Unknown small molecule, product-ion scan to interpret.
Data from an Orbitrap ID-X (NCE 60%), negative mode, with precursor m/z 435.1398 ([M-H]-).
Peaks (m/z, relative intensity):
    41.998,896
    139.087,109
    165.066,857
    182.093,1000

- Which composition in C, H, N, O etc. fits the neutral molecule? C19H19F3N6O3
- Which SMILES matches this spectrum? O=C1NC(=O)NC12CCCC2CNC(=O)Nc1ccn(-c2cccc(C(F)(F)F)c2)n1
